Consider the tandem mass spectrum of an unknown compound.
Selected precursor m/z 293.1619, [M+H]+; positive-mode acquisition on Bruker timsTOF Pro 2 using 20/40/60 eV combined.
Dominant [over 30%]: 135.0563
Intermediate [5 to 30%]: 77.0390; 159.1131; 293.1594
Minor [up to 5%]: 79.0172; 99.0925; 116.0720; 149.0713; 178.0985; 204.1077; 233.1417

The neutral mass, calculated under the [M+H]+ assumption, is 293.1619 - 1.0073 = 292.1546 Da.
We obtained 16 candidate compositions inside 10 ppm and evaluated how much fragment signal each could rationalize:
C11H21FN4O4 -0.2 ppm, 81%
C14H20N4O3 +3.7 ppm, 99%
C12H17FN8 -4.8 ppm, 24%
C8H21N8O2P +7.2 ppm, 38%
C9H18F2N8O -8.7 ppm, 33%
Top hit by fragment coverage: C14H20N4O3 [+3.7 ppm, RDBE 7]
Annotated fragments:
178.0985 C9H12N3O+, loss of C5H9NO2
159.1131 C7H15N2O2+, loss of C7H6N2O
135.0563 C7H7N2O+, loss of C7H14N2O2
116.0720 C5H10NO2+, loss of C9H11N3O
99.0925 C5H11N2+, loss of C9H10N2O3
This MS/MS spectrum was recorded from COCC(=O)N1CCN(C(=O)c2cc(C3CC3)[nH]n2)CC1, which has the formula C14H20N4O3.
